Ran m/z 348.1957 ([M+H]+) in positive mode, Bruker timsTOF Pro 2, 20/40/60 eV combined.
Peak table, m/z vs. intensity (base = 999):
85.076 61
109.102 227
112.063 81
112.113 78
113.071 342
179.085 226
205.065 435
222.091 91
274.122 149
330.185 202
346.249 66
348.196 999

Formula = C15H29N3O4S
Fragments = 330.185 C15H28N3O3S+, 113.071 C5H9N2O+, 109.102 C8H13+
Smiles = C1(C)(C)OC(C)(C)CC1NC(=O)N1CCN(S(=O)(=O)CC)CC1
